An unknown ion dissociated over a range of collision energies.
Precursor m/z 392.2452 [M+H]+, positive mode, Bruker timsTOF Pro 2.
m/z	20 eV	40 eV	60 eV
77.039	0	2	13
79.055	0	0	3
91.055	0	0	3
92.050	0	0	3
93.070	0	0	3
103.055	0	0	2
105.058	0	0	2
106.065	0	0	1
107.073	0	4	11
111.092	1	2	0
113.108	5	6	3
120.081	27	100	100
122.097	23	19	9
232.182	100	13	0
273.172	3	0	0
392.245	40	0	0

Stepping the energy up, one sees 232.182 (C14H22N3+) lose its lead to 120.081 (C8H10N+).
FORMULA: C23H29N5O
SMILES: Cc1ccc(-c2noc(C(C)N3CCN(Cc4ccc(C)nc4C)CC3)n2)cc1
